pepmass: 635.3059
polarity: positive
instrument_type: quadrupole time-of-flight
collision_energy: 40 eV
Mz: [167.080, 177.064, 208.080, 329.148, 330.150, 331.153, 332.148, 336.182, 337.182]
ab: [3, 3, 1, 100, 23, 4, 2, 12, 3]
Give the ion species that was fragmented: [2M+Na]+. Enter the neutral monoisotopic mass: 306.1580. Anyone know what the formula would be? C16H22N2O4. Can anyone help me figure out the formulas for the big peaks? 329.148 C16H22N2NaO4+; 177.064 C7H10N2NaO2+; 167.080 C6H12N2NaO2+. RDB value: 7. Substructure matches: amide; methoxy; benzene ring; pyrrolidine. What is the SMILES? COC1CC(C(N)=O)N(C(=O)COc2cc(C)ccc2C)C1.
